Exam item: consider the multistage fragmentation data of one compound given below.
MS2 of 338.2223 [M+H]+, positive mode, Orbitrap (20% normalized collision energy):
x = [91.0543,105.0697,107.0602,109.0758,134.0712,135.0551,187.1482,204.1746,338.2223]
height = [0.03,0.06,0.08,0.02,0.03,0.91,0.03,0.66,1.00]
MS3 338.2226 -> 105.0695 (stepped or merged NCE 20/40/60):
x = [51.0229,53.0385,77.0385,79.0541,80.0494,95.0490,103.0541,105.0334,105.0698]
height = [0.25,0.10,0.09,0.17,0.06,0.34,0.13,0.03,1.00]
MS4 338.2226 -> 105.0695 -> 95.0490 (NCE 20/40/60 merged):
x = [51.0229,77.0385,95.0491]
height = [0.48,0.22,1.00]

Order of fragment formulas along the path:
C21H28N3O+ -(C13H19N3O)-> C8H9+
Best-fit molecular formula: C21H27N3O
Suggested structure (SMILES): O=C(NCC1(Cc2ccccc2)CCCCC1)C1CC1c1c[nH]cn1
